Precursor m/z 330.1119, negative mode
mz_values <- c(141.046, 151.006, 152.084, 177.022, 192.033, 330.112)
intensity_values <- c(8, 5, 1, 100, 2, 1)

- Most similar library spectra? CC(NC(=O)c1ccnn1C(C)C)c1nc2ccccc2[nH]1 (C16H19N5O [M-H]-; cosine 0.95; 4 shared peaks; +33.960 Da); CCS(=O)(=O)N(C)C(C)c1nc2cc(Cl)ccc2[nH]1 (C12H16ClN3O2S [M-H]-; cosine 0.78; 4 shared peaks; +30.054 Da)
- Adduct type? [M-H]-
- Which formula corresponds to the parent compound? C16H18ClN5O
- Major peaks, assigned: 177.022 C9H6ClN2-; 151.006 C7H4ClN2-; 141.046 C9H5N2-
- Structure, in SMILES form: CC(NC(=O)c1ccnn1C(C)C)c1nc2cc(Cl)ccc2[nH]1
- Which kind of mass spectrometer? Bruker timsTOF Pro 2
- Collision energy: 40 eV
- CCS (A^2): 195.0
